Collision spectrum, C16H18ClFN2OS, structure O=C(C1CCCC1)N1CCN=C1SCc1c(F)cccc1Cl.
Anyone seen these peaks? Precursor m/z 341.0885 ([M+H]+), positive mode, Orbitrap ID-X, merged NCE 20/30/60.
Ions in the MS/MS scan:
big peaks:
143.0055 [C7H5ClF+],245.0308 [C10H11ClFN2S+]
mid-size peaks:
69.0695 [C5H9+]
small peaks:
199.9786,341.0887 [C16H19ClFN2OS+]
